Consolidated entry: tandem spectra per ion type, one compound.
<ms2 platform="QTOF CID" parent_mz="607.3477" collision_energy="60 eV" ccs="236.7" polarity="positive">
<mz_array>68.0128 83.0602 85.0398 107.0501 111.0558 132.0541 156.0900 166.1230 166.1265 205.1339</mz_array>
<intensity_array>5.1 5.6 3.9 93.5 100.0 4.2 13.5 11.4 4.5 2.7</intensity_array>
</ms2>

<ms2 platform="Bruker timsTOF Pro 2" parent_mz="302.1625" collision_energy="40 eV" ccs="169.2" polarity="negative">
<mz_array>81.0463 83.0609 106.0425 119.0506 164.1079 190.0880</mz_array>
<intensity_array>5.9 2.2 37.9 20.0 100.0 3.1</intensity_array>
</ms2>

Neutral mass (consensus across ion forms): 303.1702 from 607.3477 as [2M+H]+; 303.1698 from 302.1625 as [M-H]-
{"formula": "C15H21N5O2", "fragments": "from the [2M+H]+ precursor, 166.1230 C10H16NO+; 156.0900 C5H10N5O+; 107.0501 C7H7O+; 68.0128 C3H2NO+", "smiles": "CC(CCc1ccc(O)cc1)NC(=O)c1cn(CCN)nn1", "name": "1-(2-aminoethyl)-N-[4-(4-hydroxyphenyl)butan-2-yl]-1H-1,2,3-triazole-4-carboxamide"}
